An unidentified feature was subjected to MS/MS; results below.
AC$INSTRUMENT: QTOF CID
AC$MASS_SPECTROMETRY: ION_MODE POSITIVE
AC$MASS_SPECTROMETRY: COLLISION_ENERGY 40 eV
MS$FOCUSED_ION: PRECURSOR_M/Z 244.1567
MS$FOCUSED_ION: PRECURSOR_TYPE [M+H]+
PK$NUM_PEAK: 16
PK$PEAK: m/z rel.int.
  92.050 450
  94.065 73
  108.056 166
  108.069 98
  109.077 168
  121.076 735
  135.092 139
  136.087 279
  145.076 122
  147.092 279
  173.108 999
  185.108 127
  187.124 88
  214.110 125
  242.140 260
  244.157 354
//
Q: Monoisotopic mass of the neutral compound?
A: 243.1484
Q: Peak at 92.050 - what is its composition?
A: C6H6N+
Q: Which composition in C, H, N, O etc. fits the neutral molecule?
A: C13H17N5
Q: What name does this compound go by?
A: 2-methyl-6-[4-(4H-1,2,4-triazol-3-yl)piperidin-1-yl]pyridine
Q: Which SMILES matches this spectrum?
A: Cc1cccc(N2CCC(c3nnc[nH]3)CC2)n1
